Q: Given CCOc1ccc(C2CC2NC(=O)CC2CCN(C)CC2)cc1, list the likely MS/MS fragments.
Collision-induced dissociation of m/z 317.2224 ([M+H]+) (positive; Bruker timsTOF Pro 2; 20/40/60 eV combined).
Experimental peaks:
83.0494 87
96.0815 936
105.0705 159
133.0658 261
140.1079 999
317.2229 988
